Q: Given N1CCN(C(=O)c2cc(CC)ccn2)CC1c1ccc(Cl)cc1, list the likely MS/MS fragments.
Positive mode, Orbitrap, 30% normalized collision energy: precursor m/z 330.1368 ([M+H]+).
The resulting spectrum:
+++ (> 30 %): 177.102 [C10H13N2O+]
++ (5–30 %): 124.075 152.070 312.126 [C18H19ClN3+]
+ (≤ 5 %): 133.076 [C8H9N2+] 180.057 [C10H11ClN+]
